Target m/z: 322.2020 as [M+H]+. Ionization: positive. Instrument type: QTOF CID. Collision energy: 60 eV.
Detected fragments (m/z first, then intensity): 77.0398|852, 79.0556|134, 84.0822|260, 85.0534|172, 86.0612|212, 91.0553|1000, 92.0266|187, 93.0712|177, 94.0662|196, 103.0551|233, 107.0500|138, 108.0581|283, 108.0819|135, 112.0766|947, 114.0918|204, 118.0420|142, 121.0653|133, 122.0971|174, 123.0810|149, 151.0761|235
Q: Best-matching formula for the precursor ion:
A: C18H28NO4+
Q: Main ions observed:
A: 112.0766 C6H10NO+; 91.0553 C7H7+; 77.0398 C6H5+
Q: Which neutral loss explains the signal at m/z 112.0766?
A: C12H18O3
Q: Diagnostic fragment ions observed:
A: 77.0398 = phenyl
Q: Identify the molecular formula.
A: C18H27NO4
Q: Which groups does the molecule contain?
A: alcohol, methoxy, tertiary amine, benzene ring, morpholine
Q: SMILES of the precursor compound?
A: C1OCCN(CCOc2cccc(OC)c2)C1C1CCCC1O
